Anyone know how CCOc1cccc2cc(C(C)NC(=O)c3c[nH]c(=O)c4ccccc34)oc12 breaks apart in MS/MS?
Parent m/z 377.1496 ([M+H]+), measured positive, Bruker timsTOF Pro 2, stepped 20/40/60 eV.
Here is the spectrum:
strong (>30%): 189.092 [C12H13O2+]
medium (5-30%): 377.150 [C22H21N2O4+] 172.040 [C10H6NO2+] 161.060 [C10H9O2+] 144.046 [C9H6NO+] 133.065 [C9H9O+] 128.050 [C9H6N+] 105.070 [C8H9+]
weak (<5%): 115.055 [C9H7+] 103.055 [C8H7+] 89.039 [C7H5+] 79.054
CCS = 183.6
